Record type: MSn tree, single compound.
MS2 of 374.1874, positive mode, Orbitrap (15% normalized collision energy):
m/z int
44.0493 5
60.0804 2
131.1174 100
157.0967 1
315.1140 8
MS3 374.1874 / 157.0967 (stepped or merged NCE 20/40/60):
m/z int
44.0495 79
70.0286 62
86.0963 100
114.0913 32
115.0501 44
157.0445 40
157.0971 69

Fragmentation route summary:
C20H25FN3O3+, minus C13H12FNO gives C7H13N2O2+
The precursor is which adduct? [M+H]+. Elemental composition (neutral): C20H24FN3O3. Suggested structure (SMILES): CCCNC(=O)C(C)NC(=O)NCc1cccc(Oc2ccccc2F)c1.
